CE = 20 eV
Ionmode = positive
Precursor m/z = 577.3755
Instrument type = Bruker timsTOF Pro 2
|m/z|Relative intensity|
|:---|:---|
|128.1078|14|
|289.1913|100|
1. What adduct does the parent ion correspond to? [2M+H]+
2. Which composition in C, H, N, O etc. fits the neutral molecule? C17H24N2O2
3. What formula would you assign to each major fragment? 289.1913 C17H25N2O2+, 128.1078 C7H14NO+
4. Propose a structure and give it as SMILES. CCc1ccccc1CNC(=O)NCC1CC2CCC1O2
